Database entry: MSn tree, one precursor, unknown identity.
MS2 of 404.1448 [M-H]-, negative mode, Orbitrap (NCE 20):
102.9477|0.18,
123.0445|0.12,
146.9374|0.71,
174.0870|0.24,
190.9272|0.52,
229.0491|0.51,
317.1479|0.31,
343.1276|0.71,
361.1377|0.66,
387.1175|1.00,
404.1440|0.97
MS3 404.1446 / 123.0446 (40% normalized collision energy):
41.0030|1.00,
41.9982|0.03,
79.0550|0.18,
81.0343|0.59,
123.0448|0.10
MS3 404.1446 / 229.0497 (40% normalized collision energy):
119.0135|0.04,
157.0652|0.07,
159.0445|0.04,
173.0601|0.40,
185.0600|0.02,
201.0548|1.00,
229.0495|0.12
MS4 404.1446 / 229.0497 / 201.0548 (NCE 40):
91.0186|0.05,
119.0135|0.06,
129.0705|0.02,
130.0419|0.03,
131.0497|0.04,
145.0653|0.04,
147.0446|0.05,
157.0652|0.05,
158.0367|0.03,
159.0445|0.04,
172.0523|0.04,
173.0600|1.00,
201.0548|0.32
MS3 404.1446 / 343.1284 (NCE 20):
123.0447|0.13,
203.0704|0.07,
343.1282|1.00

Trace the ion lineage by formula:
C19H22N3O7-, minus C6H13N3O3 gives C13H9O4-, minus CO gives C12H9O3-
C19H22N3O7-, minus CH3NO2 gives C18H19N2O5-
- What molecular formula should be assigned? C19H23N3O7
- Class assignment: Carboxylic acids and derivatives / Amino acids, peptides, and analogues
- Which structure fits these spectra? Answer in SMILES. Cc1cc(O)c2c(C)c(CC(=O)NC(CCCNC(N)=O)C(=O)O)c(=O)oc2c1
- Name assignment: EiM07-28518
